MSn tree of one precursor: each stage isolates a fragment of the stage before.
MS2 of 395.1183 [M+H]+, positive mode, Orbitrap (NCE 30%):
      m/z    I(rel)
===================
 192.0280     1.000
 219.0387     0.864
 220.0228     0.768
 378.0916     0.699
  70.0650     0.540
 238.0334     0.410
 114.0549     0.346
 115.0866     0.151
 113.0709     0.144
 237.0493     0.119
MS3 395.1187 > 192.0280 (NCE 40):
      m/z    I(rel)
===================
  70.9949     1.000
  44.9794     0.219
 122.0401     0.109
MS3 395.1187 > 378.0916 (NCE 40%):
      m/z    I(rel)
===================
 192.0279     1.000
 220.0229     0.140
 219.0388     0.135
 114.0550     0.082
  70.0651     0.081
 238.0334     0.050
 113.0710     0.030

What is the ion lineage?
C17H20FN4O4S+ -(C7H13N3O4)-> C10H7FNS+
C17H20FN4O4S+ -(H3N)-> C17H17FN3O4S+
{"formula": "C17H19FN4O4S", "smiles": "C(=O)(O)C(CCCNC(N)=O)NC(=O)Cc1csc(-c2ccccc2F)n1"}
